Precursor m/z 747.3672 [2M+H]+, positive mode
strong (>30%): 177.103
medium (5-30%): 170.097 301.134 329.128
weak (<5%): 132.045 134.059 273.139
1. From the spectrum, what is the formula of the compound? C23H23N3O2
2. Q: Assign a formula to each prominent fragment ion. 329.128 C21H17N2O2+, 301.134 C20H17N2O+, 177.103 C10H13N2O+, 170.097 C12H12N+
3. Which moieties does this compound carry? amide; aniline nitrogen; benzene ring
4. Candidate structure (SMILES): CN(C)C(=O)c1cccc(NCC(=O)Nc2ccccc2-c2ccccc2)c1
5. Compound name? 3-{[({[1,1'-biphenyl]-2-yl}carbamoyl)methyl]amino}-N,N-dimethylbenzamide
6. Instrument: Bruker timsTOF Pro 2
7. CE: 60 eV
8. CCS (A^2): 263.8
